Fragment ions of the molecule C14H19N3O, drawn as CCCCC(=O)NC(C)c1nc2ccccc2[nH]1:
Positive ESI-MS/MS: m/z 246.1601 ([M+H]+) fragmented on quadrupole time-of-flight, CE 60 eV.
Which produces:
INTENSE: m/z 92.050 [C6H6N+]	145.077 [C9H9N2+]	119.061 [C7H7N2+]
MODERATE: m/z 65.039 [C5H5+]
FAINT: m/z 77.039 [C6H5+]	91.054	118.066
CCS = 161.3
